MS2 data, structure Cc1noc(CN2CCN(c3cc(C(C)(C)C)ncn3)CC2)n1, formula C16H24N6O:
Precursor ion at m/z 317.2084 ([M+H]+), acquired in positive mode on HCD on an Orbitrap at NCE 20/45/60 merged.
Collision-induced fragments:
82.065[0.061] [C5H8N+]
84.081[0.044] [C5H10N+]
137.107[0.035] [C8H13N2+]
152.118[0.047] [C8H14N3+]
163.110[0.118] [C9H13N3+]
164.118[0.096] [C9H14N3+]
178.134[0.467] [C10H16N3+]
189.126[0.040] [C11H15N3+]
204.150[0.226] [C12H18N3+]
233.176[0.357] [C13H21N4+]
317.208[1.000] [C16H25N6O+]
